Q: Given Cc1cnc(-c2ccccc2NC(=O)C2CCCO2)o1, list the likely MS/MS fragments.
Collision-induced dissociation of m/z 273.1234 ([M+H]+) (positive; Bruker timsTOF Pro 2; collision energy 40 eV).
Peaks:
strong (>30%): 132.0695 157.0773 175.0880
medium (5-30%): 71.0503 130.0656 131.0616 142.0534
weak (<5%): 106.0655 129.0450 148.0757 185.0715
